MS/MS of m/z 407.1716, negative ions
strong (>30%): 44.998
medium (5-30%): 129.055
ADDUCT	[M+HCOO]-
NEUTRAL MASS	362.1729
FORMULA	C20H26O6
FRAGMENTS	129.055 C6H9O3-; 44.998 CHO2-
CLASS	Terpene lactones
SMILES	CC1CC(O)C2(CO)C(CO)=CCCC2C12CC(c1ccoc1)OC2=O
MAIN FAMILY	Lamiaceae
INSTRUMENT	Orbitrap ID-X
COLLISION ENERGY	NCE 20%
